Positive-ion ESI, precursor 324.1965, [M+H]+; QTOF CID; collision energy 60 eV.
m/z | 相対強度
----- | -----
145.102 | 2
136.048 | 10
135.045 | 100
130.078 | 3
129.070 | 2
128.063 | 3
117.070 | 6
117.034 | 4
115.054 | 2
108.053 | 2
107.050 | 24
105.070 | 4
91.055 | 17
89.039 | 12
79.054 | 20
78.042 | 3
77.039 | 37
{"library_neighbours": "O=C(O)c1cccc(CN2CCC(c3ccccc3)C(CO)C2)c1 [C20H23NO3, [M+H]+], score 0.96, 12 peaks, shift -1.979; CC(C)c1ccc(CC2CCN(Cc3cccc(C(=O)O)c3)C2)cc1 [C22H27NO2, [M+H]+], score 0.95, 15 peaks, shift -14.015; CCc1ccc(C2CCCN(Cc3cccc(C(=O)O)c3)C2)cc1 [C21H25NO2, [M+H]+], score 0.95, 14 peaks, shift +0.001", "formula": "C21H25NO2", "fragments": "135.045 C8H7O2+; 117.070 C9H9+; 117.034 C8H5O+; 107.050 C7H7O+; 91.055 C7H7+; 89.039 C7H5+; 79.054 C6H7+; 77.039 C6H5+", "name": "3-[(4-methyl-4-phenylazepan-1-yl)methyl]benzoic acid", "smiles": "c1ccccc1C1(C)CCCN(Cc2cccc(C(=O)O)c2)CC1"}
